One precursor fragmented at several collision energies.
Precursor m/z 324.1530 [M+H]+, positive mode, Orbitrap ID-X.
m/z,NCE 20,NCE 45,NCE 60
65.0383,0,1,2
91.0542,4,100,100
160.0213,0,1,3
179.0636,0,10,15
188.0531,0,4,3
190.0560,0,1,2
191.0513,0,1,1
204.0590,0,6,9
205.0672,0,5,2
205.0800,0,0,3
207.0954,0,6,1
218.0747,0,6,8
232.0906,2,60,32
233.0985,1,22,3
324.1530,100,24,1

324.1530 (C19H22N3S+) dominates at low energy and 91.0542 (C7H7+) at high energy.
1. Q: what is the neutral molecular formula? C19H21N3S
2. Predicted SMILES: CCN(Cc1ccccc1)c1ncnc2sc3c(c12)CCCC3
